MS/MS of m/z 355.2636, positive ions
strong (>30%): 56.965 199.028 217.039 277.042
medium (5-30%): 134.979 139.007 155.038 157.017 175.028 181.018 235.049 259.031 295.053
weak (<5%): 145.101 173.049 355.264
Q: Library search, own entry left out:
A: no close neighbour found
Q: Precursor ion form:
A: [M+H-2H2O]+
Q: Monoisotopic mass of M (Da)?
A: 390.2770
Q: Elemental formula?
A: C24H38O4
Q: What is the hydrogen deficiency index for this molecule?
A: 6
Q: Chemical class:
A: Bile acids, alcohols and derivatives
Q: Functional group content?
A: carboxylic acid; ketone; alcohol; steroid-type tetracycle
Q: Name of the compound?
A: 12-Ketolithocholic acid
Q: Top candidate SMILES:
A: CC(CCC(=O)O)C1CCC2C3CCC4CC(O)CCC4(C)C3CC(=O)C12C
Q: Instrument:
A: Orbitrap ID-X, MSn scans merged into one pseudo-MS2
Q: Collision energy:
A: stepped or merged NCE 15/20/40/60
